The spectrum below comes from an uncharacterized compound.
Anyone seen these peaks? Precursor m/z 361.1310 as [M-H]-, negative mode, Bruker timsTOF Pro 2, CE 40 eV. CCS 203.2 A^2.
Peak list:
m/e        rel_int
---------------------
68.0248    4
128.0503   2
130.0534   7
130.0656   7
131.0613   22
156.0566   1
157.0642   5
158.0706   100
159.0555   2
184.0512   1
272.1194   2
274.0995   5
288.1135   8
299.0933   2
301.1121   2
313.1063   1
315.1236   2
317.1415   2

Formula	C20H18N4O3
Smiles	Cc1cc(-n2cncn2)ccc1C(=O)N1Cc2ccccc2CC1C(=O)O
